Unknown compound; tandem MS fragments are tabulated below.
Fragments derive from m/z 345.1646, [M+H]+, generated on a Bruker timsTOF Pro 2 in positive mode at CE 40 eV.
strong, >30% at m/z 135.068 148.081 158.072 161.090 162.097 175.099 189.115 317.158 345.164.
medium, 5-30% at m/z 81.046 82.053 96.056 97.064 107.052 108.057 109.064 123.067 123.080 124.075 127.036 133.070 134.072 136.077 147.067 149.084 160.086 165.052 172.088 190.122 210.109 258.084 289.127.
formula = C17H18F2N6
smiles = Cn1nnc2c(N3CCC(Cc4cc(F)cc(F)c4)CC3)ncnc21
